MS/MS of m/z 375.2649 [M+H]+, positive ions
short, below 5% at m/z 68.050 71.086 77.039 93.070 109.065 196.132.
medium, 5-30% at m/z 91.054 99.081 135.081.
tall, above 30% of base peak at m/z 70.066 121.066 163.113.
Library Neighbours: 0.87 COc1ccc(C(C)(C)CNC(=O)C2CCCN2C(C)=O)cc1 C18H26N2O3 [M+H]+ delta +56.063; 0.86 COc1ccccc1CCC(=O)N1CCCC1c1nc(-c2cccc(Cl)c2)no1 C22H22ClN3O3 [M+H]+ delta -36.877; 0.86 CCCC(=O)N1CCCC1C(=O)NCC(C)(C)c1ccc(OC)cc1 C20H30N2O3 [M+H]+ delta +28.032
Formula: C22H34N2O3
Precursor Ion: C22H35N2O3+
Diagnostic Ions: 70.066 = pyrrolinium (proline/pyrrolidine immonium)
Smiles: COc1ccc(C(C)(C)CNC(=O)C2CCCN2C(=O)CC(C)(C)C)cc1
Instrument: Bruker timsTOF Pro 2
Collision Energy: 60 eV
Ccs: 193.4
